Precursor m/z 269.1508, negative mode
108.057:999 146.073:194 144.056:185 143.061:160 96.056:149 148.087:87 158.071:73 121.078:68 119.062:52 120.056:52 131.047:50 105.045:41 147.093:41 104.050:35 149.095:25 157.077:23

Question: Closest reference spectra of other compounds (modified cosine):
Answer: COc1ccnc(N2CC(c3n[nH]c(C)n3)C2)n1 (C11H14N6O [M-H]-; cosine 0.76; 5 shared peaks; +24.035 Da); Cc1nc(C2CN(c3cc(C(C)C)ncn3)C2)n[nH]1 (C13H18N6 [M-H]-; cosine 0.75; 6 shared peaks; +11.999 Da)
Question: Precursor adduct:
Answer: [M-H]-
Question: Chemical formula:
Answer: C14H18N6
Question: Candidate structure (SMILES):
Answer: Cc1nc(C2CN(c3ncnc4c3CCCC4)C2)n[nH]1
Question: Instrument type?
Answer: Bruker timsTOF Pro 2
Question: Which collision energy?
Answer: 60 eV
Question: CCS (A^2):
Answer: 173.9
